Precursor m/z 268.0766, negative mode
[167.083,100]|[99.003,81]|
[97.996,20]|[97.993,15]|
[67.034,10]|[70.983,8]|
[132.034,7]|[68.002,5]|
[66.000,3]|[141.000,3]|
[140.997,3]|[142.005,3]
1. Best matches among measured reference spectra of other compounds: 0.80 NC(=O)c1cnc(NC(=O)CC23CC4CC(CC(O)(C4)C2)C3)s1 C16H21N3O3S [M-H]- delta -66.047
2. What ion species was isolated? [M-H]-
3. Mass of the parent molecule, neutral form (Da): 269.0834
4. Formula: C11H15N3O3S
5. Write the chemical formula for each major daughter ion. 99.003 C3H3N2S-, 97.996 C3H2N2S-
6. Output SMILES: NC(=O)c1cnc(NC(=O)CCC2CCCO2)s1
7. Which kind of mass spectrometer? Bruker timsTOF Pro 2
8. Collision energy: 60 eV
9. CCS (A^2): 163.8
